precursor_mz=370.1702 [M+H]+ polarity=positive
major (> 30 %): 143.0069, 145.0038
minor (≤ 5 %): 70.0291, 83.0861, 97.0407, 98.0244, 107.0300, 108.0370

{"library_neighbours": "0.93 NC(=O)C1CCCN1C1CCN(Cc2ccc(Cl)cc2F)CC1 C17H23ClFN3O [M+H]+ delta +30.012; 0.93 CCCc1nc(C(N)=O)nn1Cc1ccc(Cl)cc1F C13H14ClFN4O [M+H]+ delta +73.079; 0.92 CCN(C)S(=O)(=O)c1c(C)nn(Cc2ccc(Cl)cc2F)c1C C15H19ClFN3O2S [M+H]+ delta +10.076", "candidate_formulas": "C11H25ClFN9S (+0.8 ppm), C18H25ClFN3O2 (+2.7 ppm), C17H25FN3O3P (+3.2 ppm), C16H21F2N5O3 (+4.5 ppm); 63 CHNOPSFCl formulas within 10 ppm", "formula": "C18H25ClFN3O2", "fragments": "143.0069 C7H5ClF+, 107.0300 C7H4F+, 83.0861 C6H11+", "groups": "amide; urea; benzene ring; aryl fluoride; aryl chloride", "smiles": "CN(Cc1c(F)cccc1Cl)C(=O)NCCC(=O)NC1CCCCC1", "name": "3-({[(2-chloro-6-fluorophenyl)methyl](methyl)carbamoyl}amino)-N-cyclohexylpropanamide", "instrument": "Bruker timsTOF Pro 2", "collision_energy": "60 eV", "ccs": "191.4"}
